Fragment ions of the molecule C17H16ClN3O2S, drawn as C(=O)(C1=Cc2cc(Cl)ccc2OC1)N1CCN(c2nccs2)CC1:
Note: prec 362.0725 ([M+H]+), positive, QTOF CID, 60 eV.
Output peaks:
Major (above 30% of base peak): 165.010 [C9H6ClO+],149.016 [C9H6Cl+] | Moderate (5-30%): 102.047 [C8H6+],101.039 [C8H5+],114.047 [C9H6+],193.005 [C10H6ClO2+],137.016 [C8H6Cl+] | Minor (below 5%): 138.994 [C7H4ClO+],130.042,75.023 [C6H3+],113.039 [C9H5+],111.000 [C6H4Cl+]
